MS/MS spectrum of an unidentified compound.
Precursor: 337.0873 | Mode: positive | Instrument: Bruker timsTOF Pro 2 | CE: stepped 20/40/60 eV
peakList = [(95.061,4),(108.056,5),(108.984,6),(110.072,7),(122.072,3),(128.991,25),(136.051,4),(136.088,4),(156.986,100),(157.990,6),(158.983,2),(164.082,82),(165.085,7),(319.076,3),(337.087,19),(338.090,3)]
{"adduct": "[M+H]+", "precursor_ion": "C15H15ClFN4O2+", "formula": "C15H14ClFN4O2", "smiles": "Cn1cc(N2CCC(NC(=O)c3c(F)cccc3Cl)C2=O)cn1", "name": "2-chloro-6-fluoro-N-[1-(1-methyl-1H-pyrazol-4-yl)-2-oxopyrrolidin-3-yl]benzamide"}
